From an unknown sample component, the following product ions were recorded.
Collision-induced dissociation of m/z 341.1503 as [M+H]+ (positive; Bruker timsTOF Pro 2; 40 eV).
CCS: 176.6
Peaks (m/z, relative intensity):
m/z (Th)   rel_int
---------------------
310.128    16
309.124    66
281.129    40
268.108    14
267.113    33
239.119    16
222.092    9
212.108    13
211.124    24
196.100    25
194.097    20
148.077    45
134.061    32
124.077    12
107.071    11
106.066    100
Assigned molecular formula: C19H20N2O4. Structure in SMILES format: COC(=O)c1ccc(C)c(NC(=O)Cc2ccc(NC(C)=O)cc2)c1.
